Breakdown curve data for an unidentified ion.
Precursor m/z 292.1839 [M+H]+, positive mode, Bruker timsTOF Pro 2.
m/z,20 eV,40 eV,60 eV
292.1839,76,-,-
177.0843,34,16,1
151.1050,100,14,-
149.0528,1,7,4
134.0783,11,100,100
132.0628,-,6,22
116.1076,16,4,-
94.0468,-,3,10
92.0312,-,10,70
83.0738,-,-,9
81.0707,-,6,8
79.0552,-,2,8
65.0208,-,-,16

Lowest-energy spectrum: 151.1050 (C6H13F2N2+) on top. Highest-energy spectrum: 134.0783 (C6H10F2N+) on top.
Label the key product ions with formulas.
177.0843 C7H11F2N2O+; 151.1050 C6H13F2N2+; 134.0783 C6H10F2N+; 132.0628 C6H8F2N+; 116.1076 C6H14NO+; 92.0312 C3H4F2N+; 65.0208 C2H3F2+
Deduce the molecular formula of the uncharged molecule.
C13H23F2N3O2
Connectivity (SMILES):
O=C(NCC1CCCOC1)NC1CCN(CC(F)F)C1
